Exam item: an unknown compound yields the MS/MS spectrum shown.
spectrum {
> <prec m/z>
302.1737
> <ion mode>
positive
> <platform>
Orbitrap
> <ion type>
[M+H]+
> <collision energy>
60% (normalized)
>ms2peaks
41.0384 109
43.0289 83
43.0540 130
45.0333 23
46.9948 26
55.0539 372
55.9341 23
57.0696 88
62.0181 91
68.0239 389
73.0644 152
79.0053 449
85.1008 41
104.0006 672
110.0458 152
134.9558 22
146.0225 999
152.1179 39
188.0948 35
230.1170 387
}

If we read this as [M+H]+, the neutral should be 302.1737 - 1.0073 = 301.1664 Da.
Elemental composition C13H24ClN5O (-1.7 ppm, RDBE 4), picked from 10 formulas within 5 ppm.
Sub-formulas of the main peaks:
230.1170 C9H17ClN5+, loss of C4H8O
146.0225 C3H5ClN5+, loss of C10H20O
110.0458 C3H4N5+, loss of C10H21ClO
73.0644 C4H9O+, loss of C9H16ClN5
55.0539 C4H7+, loss of C9H18ClN5O
43.0540 C3H7+, loss of C10H18ClN5O
41.0384 C3H5+, loss of C10H20ClN5O
Explained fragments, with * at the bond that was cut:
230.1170 *Nc1nc(Cl)nc(NCCCCCC)n1
146.0225 *Nc1nc(Cl)nc(N*)n1
73.0644 *C(C)(C)CO
55.0539 *CCCC
The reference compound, CCCCCCNc1nc(Cl)nc(NC(C)(C)CO)n1, has the formula C13H24ClN5O.
Class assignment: Triazines / Aminotriazines
